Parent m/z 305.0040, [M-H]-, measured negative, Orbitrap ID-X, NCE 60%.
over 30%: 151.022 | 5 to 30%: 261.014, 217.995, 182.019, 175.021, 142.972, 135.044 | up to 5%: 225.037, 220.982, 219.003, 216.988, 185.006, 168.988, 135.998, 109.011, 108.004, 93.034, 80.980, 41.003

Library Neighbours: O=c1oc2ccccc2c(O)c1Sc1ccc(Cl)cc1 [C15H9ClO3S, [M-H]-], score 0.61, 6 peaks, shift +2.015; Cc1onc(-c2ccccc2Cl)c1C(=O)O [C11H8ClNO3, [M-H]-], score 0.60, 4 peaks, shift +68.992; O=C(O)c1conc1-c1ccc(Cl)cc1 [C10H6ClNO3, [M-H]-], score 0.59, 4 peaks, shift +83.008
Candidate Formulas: C7H6F4N2O7 (+0.5 ppm), C15H11ClO3S (-1.5 ppm), C12H9ClF2O5 (+2.0 ppm); 41 CHNOPSFCl formulas within 5 ppm
Formula: C15H11ClO3S
Precursor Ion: C15H10ClO3S-
Smiles: CC(=O)c1ccc(Sc2ccc(Cl)cc2C(=O)O)cc1
Name: 2-[(4-acetylphenyl)sulfanyl]-5-chlorobenzoic acid
